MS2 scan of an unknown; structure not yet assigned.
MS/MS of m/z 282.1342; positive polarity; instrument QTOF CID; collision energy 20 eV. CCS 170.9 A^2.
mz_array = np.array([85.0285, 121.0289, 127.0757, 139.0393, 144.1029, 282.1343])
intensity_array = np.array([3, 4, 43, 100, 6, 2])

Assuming [M+H]+, subtracting the adduct gives 282.1342 - 1.0073 = 281.1269 Da for the neutral.
10 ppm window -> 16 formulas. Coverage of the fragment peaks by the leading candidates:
C14H19NO5 +2.1 ppm, 100%
C12H21F2NO2S +2.9 ppm, 97%
C12H16FN5O2 -6.7 ppm, 36%
C13H20N3O2P -8.5 ppm, 36%
Taking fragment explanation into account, C14H19NO5 ranks highest (+2.1 ppm; RDBE 6).
Product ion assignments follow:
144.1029 C7H14NO2+, loss of C7H6O3
139.0393 C7H7O3+, loss of C7H13NO2
127.0757 C7H11O2+, loss of C7H9NO3
121.0289 C7H5O2+, loss of C7H15NO3
The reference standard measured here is 2-methyl-5-{[3-(oxolan-2-yl)propanamido]methyl}furan-3-carboxylic acid, C14H19NO5, Cc1oc(CNC(=O)CCC2CCCO2)cc1C(=O)O.
